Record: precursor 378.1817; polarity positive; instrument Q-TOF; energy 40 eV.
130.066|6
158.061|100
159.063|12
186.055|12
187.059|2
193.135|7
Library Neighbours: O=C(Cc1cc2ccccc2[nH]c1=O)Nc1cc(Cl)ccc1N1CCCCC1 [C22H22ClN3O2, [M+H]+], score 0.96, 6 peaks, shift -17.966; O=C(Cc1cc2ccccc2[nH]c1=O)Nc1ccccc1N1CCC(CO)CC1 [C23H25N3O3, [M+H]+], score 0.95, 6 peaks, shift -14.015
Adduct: [M+H]+
Formula: C22H23N3O3
Fragments: 193.135 C11H17N2O+, 186.055 C11H8NO2+, 158.061 C10H8NO+, 130.066 C9H8N+
Rdbe: 13
Groups: amide; aniline nitrogen; benzene ring; pyridine; morpholine
Name: N-[2-methyl-3-(morpholin-4-yl)phenyl]-2-(2-oxo-1,2-dihydroquinolin-3-yl)acetamide
Smiles: Cc1c(NC(=O)Cc2cc3ccccc3[nH]c2=O)cccc1N1CCOCC1
